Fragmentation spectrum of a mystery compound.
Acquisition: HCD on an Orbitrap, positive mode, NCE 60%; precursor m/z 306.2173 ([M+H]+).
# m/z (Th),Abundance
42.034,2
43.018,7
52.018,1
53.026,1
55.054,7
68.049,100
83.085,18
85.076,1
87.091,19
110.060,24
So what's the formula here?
C17H27N3O2
Structure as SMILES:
Cc1noc(C)c1CN1CCN(C(=O)C2CCCCC2)CC1
